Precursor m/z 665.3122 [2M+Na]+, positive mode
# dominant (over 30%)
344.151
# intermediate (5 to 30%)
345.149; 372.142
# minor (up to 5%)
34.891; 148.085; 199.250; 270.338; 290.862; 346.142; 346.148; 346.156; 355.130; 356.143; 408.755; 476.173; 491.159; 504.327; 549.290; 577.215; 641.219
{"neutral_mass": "321.1623", "formula": "C15H23N5OS", "fragments": "344.151 C15H23N5NaOS+; 148.085 C6H11N3Na+", "groups": "urea; pyrazole; thiazole", "smiles": "CCc1cc(CNC(=O)NCc2csc(C(C)(C)C)n2)[nH]n1", "instrument": "Bruker timsTOF Pro 2", "collision_energy": "40 eV", "ccs": "293.4"}
